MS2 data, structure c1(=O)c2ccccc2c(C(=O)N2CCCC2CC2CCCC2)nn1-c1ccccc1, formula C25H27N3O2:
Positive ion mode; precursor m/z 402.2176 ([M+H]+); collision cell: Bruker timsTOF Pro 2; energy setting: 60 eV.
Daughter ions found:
Tall (30-100%):
93.0341 [C6H5O+],221.0719 [C14H9N2O+]
Medium (5-30%):
77.0392 [C6H5+],81.0704 [C6H9+],95.0863 [C7H11+],102.0342,129.0458 [C8H5N2+],130.0315,165.0708,166.0666,192.0693 [C13H8N2+],193.0758 [C13H9N2+],205.0768 [C14H9N2+],249.0670 [C15H9N2O2+]
Short (0-5%):
65.0390 [C5H5+]
